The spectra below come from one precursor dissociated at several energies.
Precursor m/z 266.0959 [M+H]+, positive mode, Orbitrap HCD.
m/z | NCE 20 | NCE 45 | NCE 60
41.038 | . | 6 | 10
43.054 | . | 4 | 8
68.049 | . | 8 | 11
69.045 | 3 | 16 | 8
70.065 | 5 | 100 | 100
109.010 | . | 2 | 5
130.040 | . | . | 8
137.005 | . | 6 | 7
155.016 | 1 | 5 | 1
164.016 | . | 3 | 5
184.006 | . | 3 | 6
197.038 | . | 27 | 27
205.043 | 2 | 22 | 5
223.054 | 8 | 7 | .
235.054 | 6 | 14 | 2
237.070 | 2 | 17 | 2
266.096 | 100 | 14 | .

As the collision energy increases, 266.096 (C12H16N3O2S+) gives way to 70.065 (C4H8N+) as the dominant ion.
Fragments	237.070 C11H13N2O2S+, 235.054 C11H11N2O2S+, 205.043 C10H9N2OS+, 197.038 C8H9N2O2S+, 70.065 C4H8N+, 69.045 C3H5N2+, 68.049 C4H6N+, 41.038 C3H5+
Formula	C12H15N3O2S
Smiles	CN(C1=NS(=O)(=O)c2ccccc21)C1CCNC1
